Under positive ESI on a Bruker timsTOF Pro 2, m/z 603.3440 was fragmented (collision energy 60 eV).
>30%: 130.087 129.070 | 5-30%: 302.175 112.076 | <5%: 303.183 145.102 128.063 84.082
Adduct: [2M+H]+
Neutral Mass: 301.1678
Formula: C18H23NO3
Fragments: 302.175 C18H24NO3+; 130.087 C6H12NO2+; 129.070 C10H9+; 112.076 C6H10NO+; 84.082 C5H10N+
Smiles: O=C(O)C1CCN(C(=O)CC2CCc3ccccc3C2)CC1
Name: 1-[2-(1,2,3,4-tetrahydronaphthalen-2-yl)acetyl]piperidine-4-carboxylic acid
